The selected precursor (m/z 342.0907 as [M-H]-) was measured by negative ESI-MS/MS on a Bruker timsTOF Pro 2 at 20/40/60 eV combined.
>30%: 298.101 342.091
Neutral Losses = CO2 (carbon dioxide) to 298.101
Formula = C19H18ClNO3
Name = 4-[4-(4-chlorophenyl)piperidine-1-carbonyl]benzoic acid
Smiles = O=C(O)c1ccc(C(=O)N2CCC(c3ccc(Cl)cc3)CC2)cc1
